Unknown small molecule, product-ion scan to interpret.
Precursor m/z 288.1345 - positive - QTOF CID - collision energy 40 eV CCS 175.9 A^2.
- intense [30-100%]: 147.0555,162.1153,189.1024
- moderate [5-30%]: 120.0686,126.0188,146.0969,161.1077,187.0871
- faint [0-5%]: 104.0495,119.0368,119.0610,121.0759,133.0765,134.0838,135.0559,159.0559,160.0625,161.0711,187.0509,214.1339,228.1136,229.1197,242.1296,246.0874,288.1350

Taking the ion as [M+H]+, the neutral mass is 288.1345 - 1.0073 = 287.1272 Da.
Even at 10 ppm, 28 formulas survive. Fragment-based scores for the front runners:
C15H17N3O3 +0.8 ppm, 98%
C11H21F3NO2P +3.6 ppm, 70%
C9H18N7O2P +4.4 ppm, 96%
C8H14FN9O2 +6.2 ppm, 96%
C13H16F3N3O +9.3 ppm, 87%
Result: C15H17N3O3 (+0.8 ppm, RDBE 9). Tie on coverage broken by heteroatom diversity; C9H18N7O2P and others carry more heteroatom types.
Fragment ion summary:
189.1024 C11H13N2O+, loss of C4H5NO2
187.0871 C11H11N2O+, loss of C4H7NO2
162.1153 C10H14N2+, loss of C5H4NO3
161.1077 C10H13N2+, loss of C5H5NO3
161.0711 C9H9N2O+, loss of C6H9NO2
147.0555 C8H7N2O+, loss of C7H11NO2
146.0969 C10H12N+, loss of C5H6N2O3
126.0188 C5H4NO3+, loss of C10H14N2
120.0686 C7H8N2+, loss of C8H10NO3
Substructure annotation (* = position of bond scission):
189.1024 *C(=O)Nc1cccc(N2CCCC2)c1
187.0871 *C(=O)Nc1cccc(N2CCCC2)c1
162.1153 *Nc1cccc(N2CCCC2)c1
161.1077 *Nc1cccc(N2CCCC2)c1
These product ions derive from c1cc(NC(=O)c2cc(CO)on2)cc(N2CCCC2)c1, molecular formula C15H17N3O3.
